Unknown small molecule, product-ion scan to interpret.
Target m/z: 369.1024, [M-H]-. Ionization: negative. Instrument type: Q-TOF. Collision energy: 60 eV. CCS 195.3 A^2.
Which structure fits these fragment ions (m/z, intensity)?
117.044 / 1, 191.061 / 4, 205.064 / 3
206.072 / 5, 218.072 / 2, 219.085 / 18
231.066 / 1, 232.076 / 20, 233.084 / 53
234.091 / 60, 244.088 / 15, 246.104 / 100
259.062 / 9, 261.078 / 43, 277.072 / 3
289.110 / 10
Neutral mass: 370.1100. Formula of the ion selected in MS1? C18H17N4O3S-. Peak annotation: 289.110 C17H13N4O-; 261.078 C15H9N4O-; 259.062 C15H7N4O-; 233.084 C14H9N4-. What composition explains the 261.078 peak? C15H9N4O-. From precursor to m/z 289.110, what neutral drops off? CH4O2S. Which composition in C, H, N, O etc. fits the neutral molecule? C18H18N4O3S. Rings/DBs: 12. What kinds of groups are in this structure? amide, aniline nitrogen, benzene ring, pyrimidine. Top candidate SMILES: c1cc(NC(=O)CC)ccc1Nc1ncnc2ccc(S(C)(=O)=O)cc12. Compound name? N-{4-[(6-methanesulfonylquinazolin-4-yl)amino]phenyl}propanamide.
